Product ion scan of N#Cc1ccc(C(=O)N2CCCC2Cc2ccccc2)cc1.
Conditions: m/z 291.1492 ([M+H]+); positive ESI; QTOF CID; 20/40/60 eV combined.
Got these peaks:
strong (>30%): 91.0546 [C7H7+] 102.0343 [C7H4N+] 130.0294 [C8H4NO+] 291.1499 [C19H19N2O+]
medium (5-30%): 145.1020 [C11H13+] 199.0872 [C12H11N2O+]
weak (<5%): 75.0233 [C6H3+] 115.0546 [C9H7+] 117.0706 [C9H9+] 147.0558 [C8H7N2O+] 159.0559 [C9H7N2O+]
